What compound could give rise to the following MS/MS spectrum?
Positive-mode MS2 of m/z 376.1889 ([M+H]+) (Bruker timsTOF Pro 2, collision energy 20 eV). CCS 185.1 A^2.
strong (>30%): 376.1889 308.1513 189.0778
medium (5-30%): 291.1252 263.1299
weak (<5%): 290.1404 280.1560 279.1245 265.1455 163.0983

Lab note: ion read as [M+H]+, so M = 376.1889 - 1.0073 = 375.1816 Da.
10 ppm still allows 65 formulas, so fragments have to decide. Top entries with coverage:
C17H30FN3OS2 +0.5 ppm, 100%
C17H22FN7O2 -0.7 ppm, 98%
C20H21N7O +2.3 ppm, 100%
C10H27F2N9S2 +4.6 ppm, 98%
Rather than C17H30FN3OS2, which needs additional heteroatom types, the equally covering C20H21N7O is selected (+2.3 ppm, RDBE 14).
Here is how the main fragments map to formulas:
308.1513 C17H18N5O+, loss of C3H4N2
291.1252 C17H15N4O+, loss of C3H7N3
189.0778 C9H9N4O+, loss of C11H13N3
Bond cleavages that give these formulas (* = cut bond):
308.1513 *Cc1cccc(CNC(=O)c2cn(C)nc2-c2cnn(C)c2)c1
189.0778 *C(=O)c1cn(C)nc1-c1cnn(C)c1
Best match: Cn1cc(-c2nn(C)cc2C(=O)NCc2cccc(Cn3cccn3)c2)cn1 [C20H21N7O]
